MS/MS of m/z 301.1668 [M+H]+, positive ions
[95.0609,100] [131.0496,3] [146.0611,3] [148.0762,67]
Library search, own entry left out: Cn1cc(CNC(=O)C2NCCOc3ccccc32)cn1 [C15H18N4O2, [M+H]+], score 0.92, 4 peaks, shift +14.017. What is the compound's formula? C16H20N4O2. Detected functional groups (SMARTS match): amide; secondary amine; benzene ring; pyrazole. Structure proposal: CN(Cc1cnn(C)c1)C(=O)C1NCCOc2ccccc21. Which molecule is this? N-methyl-N-[(1-methyl-1H-pyrazol-4-yl)methyl]-2,3,4,5-tetrahydro-1,4-benzoxazepine-5-carboxamide. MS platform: Bruker timsTOF Pro 2. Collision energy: 40 eV. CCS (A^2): 169.6.
